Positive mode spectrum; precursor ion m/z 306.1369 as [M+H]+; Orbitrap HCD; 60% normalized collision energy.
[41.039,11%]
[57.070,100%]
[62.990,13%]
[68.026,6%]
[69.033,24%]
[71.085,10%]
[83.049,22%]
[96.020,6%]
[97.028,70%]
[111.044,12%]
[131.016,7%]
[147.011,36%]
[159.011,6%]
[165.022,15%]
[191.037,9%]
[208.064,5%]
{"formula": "C13H23NO5S", "fragments": "147.011 C5H7O3S+, 97.028 C5H5O2+, 83.049 C5H7O+, 69.033 C4H5O+, 57.070 C4H9+", "smiles": "COC(=O)C1(CNC(=O)CC(C)(C)C)CC1S(C)(=O)=O"}
